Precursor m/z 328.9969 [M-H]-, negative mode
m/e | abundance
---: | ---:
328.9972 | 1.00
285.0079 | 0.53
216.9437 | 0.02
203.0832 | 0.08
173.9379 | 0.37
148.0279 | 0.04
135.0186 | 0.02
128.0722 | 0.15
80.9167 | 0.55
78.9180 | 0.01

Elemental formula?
C12H15BrN2O2S
Resolved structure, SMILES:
NC(=O)CN(C(=O)c1cc(Br)cs1)C1CCCC1
Instrument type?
Bruker timsTOF Pro 2
CE:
stepped 20/40/60 eV
CCS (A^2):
166.0
